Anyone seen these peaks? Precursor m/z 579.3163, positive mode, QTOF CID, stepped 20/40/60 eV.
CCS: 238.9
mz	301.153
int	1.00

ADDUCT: [2M+Na]+
NEUTRAL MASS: 278.1630
FORMULA: C15H22N2O3
